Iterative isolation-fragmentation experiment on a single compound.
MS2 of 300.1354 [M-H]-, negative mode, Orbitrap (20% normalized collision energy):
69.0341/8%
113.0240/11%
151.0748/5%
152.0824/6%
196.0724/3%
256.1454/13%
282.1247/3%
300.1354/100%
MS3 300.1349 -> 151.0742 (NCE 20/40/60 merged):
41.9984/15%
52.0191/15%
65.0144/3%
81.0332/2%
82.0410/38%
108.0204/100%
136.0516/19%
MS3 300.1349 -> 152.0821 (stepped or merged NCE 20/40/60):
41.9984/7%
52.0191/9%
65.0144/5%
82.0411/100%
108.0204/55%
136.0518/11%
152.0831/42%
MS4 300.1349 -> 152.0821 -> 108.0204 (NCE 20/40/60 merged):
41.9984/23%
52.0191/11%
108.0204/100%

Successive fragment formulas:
C16H18N3O3- -(C9H9O2)-> C7H9N3O-
C16H18N3O3- -(C9H8O2)-> C7H10N3O- -(C3H8)-> C4H2N3O-
FORMULA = C16H19N3O3
SMILES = Cc1ccccc1Cn1ccc(NC(=O)CCCC(=O)O)n1
